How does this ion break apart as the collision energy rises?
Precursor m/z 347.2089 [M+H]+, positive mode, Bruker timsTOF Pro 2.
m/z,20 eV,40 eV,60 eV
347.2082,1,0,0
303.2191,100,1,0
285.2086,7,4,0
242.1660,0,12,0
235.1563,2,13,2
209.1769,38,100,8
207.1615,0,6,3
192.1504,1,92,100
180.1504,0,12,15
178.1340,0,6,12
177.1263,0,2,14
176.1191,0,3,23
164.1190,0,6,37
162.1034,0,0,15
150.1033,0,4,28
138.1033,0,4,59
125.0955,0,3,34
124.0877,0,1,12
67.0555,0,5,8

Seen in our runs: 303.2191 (C17H27N4O+) tops the low-energy scan, 192.1504 (C11H18N3+) tops the high-energy scan.
Write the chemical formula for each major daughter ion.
303.2191 C17H27N4O+; 235.1563 C12H19N4O+; 209.1769 C11H21N4+; 192.1504 C11H18N3+; 180.1504 C10H18N3+; 178.1340 C10H16N3+; 177.1263 C12H17O+; 176.1191 C10H14N3+
Molecular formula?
C18H26N4O3
Please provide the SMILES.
C1CN(C(=O)C2(C(=O)O)CC=CC2)CCC1Cc1n[nH]c(C(C)C)n1
Which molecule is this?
1-(4-{[5-(propan-2-yl)-1H-1,2,4-triazol-3-yl]methyl}piperidine-1-carbonyl)cyclopent-3-ene-1-carboxylic acid
